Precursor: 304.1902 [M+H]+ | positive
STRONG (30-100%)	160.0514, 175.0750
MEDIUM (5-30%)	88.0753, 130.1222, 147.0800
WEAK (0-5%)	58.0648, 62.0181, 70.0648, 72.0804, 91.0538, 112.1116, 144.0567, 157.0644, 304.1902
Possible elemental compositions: C8H23F2N7O3 (-0.4 ppm), C16H27F2NS (-1.0 ppm), C13H26ClN5O (+1.1 ppm), C18H25NO3 (-1.7 ppm); 8 CHNOPSFCl formulas within 5 ppm. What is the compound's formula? C18H25NO3. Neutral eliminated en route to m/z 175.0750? C7H15NO. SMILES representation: COc1ccc(C2CC2C(=O)N2CCC(C)OC(C)C2)cc1. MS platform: Orbitrap ID-X. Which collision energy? 30% (normalized).
